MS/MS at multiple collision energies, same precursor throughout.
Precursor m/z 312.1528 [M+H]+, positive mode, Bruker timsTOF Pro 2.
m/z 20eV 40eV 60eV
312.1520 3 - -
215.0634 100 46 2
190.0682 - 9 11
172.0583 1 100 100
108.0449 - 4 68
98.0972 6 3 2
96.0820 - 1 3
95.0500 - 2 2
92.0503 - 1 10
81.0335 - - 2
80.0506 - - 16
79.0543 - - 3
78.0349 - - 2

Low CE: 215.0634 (C9H9F2N2O2+) most intense. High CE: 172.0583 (C8H8F2NO+) most intense.
1. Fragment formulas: 215.0634 C9H9F2N2O2+; 172.0583 C8H8F2NO+; 108.0449 C6H6NO+
2. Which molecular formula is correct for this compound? C15H19F2N3O2
3. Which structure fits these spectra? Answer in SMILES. C1CN(C(=O)NCc2cc(OCC(F)F)ccn2)CCC1=C
